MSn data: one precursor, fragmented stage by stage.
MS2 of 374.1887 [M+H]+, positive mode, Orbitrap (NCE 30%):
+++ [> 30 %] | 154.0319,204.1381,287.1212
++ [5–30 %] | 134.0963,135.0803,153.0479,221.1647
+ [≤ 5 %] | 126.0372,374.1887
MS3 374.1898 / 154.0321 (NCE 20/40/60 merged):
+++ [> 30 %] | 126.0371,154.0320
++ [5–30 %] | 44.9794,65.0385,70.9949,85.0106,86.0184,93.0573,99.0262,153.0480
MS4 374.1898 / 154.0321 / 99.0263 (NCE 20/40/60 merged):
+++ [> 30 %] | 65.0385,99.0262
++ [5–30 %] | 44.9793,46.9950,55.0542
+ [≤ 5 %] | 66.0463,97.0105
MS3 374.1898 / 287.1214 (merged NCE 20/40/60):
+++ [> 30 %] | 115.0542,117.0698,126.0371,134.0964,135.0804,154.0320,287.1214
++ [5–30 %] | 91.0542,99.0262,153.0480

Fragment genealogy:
C20H28N3O2S+, minus C13H20N2O gives C7H8NOS+, minus C2HNO gives C5H7S+
C20H28N3O2S+, minus C4H9NO gives C16H19N2OS+
{"formula": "C20H27N3O2S", "smiles": "CCc1csc(CC(=O)NC(CN2CCOCC2)c2ccc(C)cc2)n1"}
